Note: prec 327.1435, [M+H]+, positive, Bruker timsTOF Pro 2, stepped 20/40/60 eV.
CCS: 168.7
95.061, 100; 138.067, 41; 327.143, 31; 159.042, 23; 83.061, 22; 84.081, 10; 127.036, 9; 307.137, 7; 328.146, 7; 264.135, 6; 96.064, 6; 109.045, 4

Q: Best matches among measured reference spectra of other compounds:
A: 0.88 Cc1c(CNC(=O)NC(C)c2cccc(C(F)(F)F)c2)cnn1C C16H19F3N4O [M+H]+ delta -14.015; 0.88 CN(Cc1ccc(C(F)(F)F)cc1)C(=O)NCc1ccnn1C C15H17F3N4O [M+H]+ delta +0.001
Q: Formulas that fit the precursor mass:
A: C15H17F3N4O (+2.4 ppm), C17H26O2S2 (-3.7 ppm), C12H26N2O4S2 (+8.7 ppm), C15H23ClN4S (+9.3 ppm); 46 CHNOPSFCl formulas within 10 ppm
Q: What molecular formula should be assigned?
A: C15H17F3N4O
Q: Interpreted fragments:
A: 307.137 C15H17F2N4O+; 159.042 C8H6F3+; 138.067 C6H8N3O+; 127.036 C7H5F2+; 109.045 C7H6F+; 95.061 C5H7N2+; 83.061 C4H7N2+
Q: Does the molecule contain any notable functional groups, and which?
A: urea, benzene ring, pyrazole, trifluoromethyl
Q: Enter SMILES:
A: CN(Cc1ccc(C(F)(F)F)cc1)C(=O)NCc1cnn(C)c1
